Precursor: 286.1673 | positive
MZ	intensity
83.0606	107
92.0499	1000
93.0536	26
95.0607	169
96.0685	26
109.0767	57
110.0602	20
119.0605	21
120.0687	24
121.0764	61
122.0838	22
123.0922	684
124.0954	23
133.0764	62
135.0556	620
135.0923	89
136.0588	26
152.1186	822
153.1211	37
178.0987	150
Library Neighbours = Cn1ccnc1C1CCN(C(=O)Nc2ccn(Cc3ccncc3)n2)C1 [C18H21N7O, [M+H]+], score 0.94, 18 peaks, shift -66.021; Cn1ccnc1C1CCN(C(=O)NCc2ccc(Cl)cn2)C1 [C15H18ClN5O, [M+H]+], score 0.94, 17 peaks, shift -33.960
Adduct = [M+H]+
Formula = C15H19N5O
Groups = urea; pyridine; pyrrolidine; imidazole
Smiles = Cn1ccnc1C1CCN(C(=O)NCc2ccccn2)C1
Instrument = Bruker timsTOF Pro 2
Collision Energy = 40 eV
